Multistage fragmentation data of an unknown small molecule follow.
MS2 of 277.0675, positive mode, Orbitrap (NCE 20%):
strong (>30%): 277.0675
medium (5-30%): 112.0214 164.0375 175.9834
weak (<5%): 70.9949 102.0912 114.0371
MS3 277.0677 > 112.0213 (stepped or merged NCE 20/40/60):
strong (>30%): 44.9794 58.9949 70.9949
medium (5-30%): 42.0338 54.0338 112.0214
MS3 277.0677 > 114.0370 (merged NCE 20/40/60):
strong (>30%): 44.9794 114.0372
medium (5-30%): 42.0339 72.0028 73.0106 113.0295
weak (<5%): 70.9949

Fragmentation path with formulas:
C10H17N2O3S2+ -(C5H11NO3S)-> C5H6NS+
C10H17N2O3S2+ -(C5H9NO3S)-> C5H8NS+
{"adduct": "[M+H]+", "formula": "C10H16N2O3S2", "smiles": "COC1CCN(S(=O)(=O)c2sc(C)nc2C)C1"}
